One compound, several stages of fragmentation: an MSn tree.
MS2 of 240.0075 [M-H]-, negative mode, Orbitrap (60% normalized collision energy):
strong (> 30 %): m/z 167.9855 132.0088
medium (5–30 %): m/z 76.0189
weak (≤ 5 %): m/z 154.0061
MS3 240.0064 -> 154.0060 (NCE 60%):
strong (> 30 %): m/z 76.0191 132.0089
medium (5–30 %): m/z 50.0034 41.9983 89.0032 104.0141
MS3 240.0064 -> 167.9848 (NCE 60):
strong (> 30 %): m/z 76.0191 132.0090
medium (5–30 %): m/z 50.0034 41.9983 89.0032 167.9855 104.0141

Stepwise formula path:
C10H7ClNO4- -(C3H2O3)-> C7H5ClNO-
C10H7ClNO4- -(C3H4O2)-> C7H3ClNO2-
Question: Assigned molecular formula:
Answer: C10H8ClNO4
Question: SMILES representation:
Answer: O=C(O)CCn1c(=O)oc2cc(Cl)ccc21
